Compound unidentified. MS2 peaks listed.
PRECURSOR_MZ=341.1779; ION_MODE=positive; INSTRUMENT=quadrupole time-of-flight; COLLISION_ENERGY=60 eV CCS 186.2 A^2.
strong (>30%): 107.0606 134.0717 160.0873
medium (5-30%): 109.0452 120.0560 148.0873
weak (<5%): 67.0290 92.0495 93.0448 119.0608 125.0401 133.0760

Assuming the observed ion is [M+H]+, M is 341.1779 - 1.0073 = 340.1706 Da.
Filtering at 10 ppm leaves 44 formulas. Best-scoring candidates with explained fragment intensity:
C16H22F2N4O2 -1.3 ppm, 100%
C19H21FN4O +2.0 ppm, 100%
C12H18F2N10 +6.5 ppm, 100%
Tie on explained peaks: C19H21FN4O vs C12H18F2N10. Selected C19H21FN4O at +2.0 ppm, RDBE 11.
Interpretation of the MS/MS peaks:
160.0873 C9H10N3+, loss of C10H12FNO
148.0873 C8H10N3+, loss of C11H12FNO
134.0717 C7H8N3+, loss of C12H14FNO
125.0401 C7H6FO+, loss of C12H16N4
109.0452 C7H6F+, loss of C12H16N4O; fluorobenzyl
Substructures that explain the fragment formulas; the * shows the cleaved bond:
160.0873 *Cc1cn2c(C)cc(C)nc2n1
148.0873 *c1cn2c(C)cc(C)nc2n1
125.0401 *OC(*)c1ccc(F)cc1
109.0452 *C(*)c1ccc(F)cc1
Verdict: c1cc(C2CN(Cc3cn4c(C)cc(C)nc4n3)CCO2)ccc1F (formula C19H21FN4O).
